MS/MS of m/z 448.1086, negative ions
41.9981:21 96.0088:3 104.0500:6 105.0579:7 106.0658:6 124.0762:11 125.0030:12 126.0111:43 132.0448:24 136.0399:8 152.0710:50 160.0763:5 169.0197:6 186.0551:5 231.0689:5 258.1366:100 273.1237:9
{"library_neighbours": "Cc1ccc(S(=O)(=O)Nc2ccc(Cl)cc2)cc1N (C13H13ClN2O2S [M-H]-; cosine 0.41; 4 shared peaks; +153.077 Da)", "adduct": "[M-H]-", "neutral_mass": "449.1176", "formula": "C21H24ClN3O4S", "precursor_ion": "C21H23ClN3O4S-", "diagnostic_ions": "41.9981 = cyanate", "smiles": "c1(Cl)ccc(NS(=O)(=O)c2cc(NC(=O)C3CC(=O)NC(CC)C3)ccc2C)cc1", "instrument": "Orbitrap ID-X", "collision_energy": "60% (normalized)"}
